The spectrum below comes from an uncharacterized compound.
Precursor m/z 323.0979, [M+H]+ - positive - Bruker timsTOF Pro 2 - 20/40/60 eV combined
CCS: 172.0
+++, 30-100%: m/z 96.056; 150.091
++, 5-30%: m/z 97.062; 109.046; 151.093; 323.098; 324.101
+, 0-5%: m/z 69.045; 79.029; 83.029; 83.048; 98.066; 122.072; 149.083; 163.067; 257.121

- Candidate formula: C14H15FN4O2S
- Structure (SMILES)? Cc1cc(F)cc(S(=O)(=O)Nc2ccn(CCCC#N)n2)c1
- Compound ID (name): N-[1-(3-cyanopropyl)-1H-pyrazol-3-yl]-3-fluoro-5-methylbenzene-1-sulfonamide
